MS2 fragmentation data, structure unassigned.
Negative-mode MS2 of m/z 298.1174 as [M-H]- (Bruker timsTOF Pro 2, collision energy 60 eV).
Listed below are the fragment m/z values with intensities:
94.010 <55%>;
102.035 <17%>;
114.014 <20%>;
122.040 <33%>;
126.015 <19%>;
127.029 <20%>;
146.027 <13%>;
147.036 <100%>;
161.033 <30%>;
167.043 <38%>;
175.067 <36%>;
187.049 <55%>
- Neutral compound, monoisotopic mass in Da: 299.1245
- Identify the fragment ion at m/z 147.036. C8H4FN2-
- Which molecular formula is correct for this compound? C14H16F3N3O
- Substructure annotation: amide; pyridine; pyrrolidine; trifluoromethyl
- Write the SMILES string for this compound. O=C(NC1CC1)C1CCCN1c1ccc(C(F)(F)F)cn1
